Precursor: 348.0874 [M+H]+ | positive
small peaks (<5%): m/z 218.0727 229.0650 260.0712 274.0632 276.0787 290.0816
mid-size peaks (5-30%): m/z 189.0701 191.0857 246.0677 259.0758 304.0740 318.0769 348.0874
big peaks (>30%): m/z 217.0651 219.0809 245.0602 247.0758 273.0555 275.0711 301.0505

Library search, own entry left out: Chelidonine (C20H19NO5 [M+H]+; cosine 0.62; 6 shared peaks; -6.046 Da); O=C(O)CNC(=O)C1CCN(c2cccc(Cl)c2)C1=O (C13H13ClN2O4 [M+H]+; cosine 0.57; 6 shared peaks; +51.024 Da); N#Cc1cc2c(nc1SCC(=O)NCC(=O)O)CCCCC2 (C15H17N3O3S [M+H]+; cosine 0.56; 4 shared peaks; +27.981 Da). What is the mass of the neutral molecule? 347.0794. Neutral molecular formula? C20H13NO5. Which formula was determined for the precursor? C20H14NO5+. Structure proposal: O=C1NCc2c1cc1ccc3c(c1c2-c1ccc2c(c1)OCO2)OCO3. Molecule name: Helioxanthin derivative 5-4-2. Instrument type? Orbitrap ID-X. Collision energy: 45% (normalized).
